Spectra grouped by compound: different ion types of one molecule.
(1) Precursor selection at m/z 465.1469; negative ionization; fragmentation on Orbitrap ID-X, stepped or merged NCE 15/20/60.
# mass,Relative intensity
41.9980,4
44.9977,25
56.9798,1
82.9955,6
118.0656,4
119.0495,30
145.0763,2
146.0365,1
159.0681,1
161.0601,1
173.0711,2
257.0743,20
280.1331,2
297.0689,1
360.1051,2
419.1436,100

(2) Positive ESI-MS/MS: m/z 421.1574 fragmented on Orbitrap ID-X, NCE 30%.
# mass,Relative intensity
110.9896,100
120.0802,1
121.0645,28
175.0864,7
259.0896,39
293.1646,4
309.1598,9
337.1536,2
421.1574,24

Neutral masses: 420.1487 from 465.1469 as [M+HCOO]-, 420.1501 from 421.1574 as [M+H]+.
1. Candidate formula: C24H24N2O3S
2. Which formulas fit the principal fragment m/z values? from the [M+H]+ precursor, 309.1598 C19H21N2O2+, 259.0896 C14H15N2OS+, 175.0864 C10H11N2O+, 121.0645 C8H9O+, 110.9896 C5H3OS+
3. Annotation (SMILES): COc1ccc(CCC(=O)Nc2ccc3c(c2)CN(C(=O)c2cccs2)CC3)cc1
